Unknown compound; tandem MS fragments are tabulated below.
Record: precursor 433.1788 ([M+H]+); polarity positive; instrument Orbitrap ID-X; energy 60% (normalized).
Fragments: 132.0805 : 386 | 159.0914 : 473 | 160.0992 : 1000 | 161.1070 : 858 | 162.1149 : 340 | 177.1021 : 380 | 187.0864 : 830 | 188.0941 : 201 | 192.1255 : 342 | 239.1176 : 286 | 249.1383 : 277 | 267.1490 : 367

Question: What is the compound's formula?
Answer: C22H28N2O5S
Question: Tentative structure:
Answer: CCCOc1ccc(S(=O)(=O)Nc2ccc3c(c2)N(C(=O)COC)CCC3)cc1C
